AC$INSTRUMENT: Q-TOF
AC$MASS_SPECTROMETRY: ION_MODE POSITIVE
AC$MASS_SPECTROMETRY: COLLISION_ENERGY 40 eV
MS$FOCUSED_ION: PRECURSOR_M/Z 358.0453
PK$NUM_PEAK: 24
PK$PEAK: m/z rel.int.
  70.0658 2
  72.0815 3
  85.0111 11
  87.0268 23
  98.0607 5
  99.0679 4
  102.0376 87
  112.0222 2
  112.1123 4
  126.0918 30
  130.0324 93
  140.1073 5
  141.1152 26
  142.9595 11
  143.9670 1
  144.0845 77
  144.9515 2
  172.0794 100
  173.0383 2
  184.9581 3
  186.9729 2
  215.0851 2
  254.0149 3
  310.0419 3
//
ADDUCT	[M+H]+
FORMULA	C14H16ClN3O2S2
SMILES	CC(C)N1CCCC(Sc2nnc(-c3ccc(Cl)s3)o2)C1=O
